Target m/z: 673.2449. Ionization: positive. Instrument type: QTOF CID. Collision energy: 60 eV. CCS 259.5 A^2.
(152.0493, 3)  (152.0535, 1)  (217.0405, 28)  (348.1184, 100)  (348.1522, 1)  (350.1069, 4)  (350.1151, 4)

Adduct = [2M+Na]+
Formula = C15H23N3OS2
Smiles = Cc1cnc(C(NC(=O)N2CCSC(C)C2C)C2CC2)s1
